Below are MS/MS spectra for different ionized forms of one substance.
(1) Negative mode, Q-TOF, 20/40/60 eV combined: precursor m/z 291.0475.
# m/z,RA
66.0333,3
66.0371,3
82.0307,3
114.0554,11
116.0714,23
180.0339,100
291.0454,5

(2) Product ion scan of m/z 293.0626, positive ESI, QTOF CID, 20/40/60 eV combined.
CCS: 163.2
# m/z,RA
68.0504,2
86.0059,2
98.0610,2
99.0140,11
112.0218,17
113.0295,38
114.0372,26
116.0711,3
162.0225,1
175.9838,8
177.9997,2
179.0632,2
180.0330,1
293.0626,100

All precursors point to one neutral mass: 292.0548 from 291.0475 as [M-H]-, 292.0553 from 293.0626 as [M+H]+.
Formula: C10H16N2O4S2
Fragments: from the [M-H]- precursor, 180.0339 C5H10NO4S-; 116.0714 C5H10NO2-; 114.0554 C5H8NO2-; 82.0307 C4H4NO-
Smiles: CCc1ncc(S(=O)(=O)N2CC(O)C(OC)C2)s1
Name: rac-(3R,4R)-1-[(2-ethyl-1,3-thiazol-5-yl)sulfonyl]-4-methoxypyrrolidin-3-ol
